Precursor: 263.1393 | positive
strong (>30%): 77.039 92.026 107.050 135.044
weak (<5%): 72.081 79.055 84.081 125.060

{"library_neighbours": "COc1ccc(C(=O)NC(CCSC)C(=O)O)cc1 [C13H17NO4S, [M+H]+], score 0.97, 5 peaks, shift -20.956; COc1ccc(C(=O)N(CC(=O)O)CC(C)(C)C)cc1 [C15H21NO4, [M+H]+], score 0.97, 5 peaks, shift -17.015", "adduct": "[M+H]+", "neutral_mass": "262.1317", "formula": "C14H18N2O3", "fragments": "135.044 C8H7O2+, 107.050 C7H7O+, 92.026 C6H4O+, 77.039 C6H5+, 72.081 C4H10N+", "diagnostic_ions": "135.044 = methylenedioxybenzyl or methoxybenzoyl, 77.039 = phenyl", "smiles": "COc1ccc(C(=O)NCC(=O)N2CCCC2)cc1", "instrument": "Bruker timsTOF Pro 2", "collision_energy": "60 eV", "ccs": "161.5"}
